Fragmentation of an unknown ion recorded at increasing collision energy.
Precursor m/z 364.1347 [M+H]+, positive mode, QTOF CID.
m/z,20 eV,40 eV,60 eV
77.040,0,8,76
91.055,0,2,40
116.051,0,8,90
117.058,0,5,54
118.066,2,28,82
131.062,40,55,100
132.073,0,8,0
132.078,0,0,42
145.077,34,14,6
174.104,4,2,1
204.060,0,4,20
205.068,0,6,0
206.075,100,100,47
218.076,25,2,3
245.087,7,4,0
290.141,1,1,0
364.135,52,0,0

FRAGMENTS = 218.076 C11H12N3S+, 206.075 C10H12N3S+, 204.060 C10H10N3S+, 91.055 C7H7+, 77.040 C6H5+
FORMULA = C18H17N7S
NAME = 5-({[4-methyl-5-(2-methylphenyl)-4H-1,2,4-triazol-3-yl]sulfanyl}methyl)-1-phenyl-1H-1,2,3,4-tetrazole
SMILES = Cc1ccccc1-c1nnc(SCc2nnnn2-c2ccccc2)n1C
